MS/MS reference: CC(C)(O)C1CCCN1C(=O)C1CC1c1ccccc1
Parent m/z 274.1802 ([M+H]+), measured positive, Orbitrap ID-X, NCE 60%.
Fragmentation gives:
67.0539 -- 3 = C5H7+
84.0805 -- 8 = C5H10N+
91.0540 -- 13 = C7H7+
95.0853 -- 4 = C7H11+
97.0884 -- 4 = C6H11N+
103.0540 -- 2 = C8H7+
112.1119 -- 91 = C7H14N+
115.0540 -- 32 = C9H7+
117.0697 -- 76 = C9H9+
127.0541 -- 17 = C10H7+
145.0647 -- 100 = C10H9O+
